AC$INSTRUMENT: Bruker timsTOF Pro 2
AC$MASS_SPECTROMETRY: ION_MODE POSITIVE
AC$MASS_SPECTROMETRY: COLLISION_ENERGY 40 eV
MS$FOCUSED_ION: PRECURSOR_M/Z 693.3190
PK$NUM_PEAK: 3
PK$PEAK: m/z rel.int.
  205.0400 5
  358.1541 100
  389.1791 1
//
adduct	[2M+Na]+
neutral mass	335.1645
formula	C17H22FN3O3
precursor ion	C34H44F2N6NaO6+
smiles	COc1ccnc(CNC(=O)NCC23CC2COC32CCC2)c1F
